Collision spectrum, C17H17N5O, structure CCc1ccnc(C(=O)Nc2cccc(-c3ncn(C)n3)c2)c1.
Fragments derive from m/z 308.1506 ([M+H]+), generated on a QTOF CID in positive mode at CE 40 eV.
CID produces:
m/z            Intensität (%)
-----------------------------
77.039         11
79.054         11
104.050        7
106.065        100
117.045        3
143.073        4
158.072        15
158.097        3
275.116        3
290.140        15
